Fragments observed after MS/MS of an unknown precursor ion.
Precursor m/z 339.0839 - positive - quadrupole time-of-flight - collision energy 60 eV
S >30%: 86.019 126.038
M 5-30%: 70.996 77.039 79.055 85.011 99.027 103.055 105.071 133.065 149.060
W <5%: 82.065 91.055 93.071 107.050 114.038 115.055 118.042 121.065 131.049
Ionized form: [M+H]+
Which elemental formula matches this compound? C15H18N2O3S2
Enter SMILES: Cc1nc(CNS(=O)(=O)c2ccc3c(c2)CC(C)O3)sc1C
